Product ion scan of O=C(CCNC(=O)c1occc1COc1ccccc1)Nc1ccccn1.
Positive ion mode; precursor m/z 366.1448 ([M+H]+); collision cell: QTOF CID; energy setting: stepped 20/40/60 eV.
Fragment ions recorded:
[(95.0605 72);(124.0397 48);(131.0608 37);(136.0398 48);(149.0715 100);(201.0612 79);(272.0965 66);(366.1452 52)]
CCS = 181.2
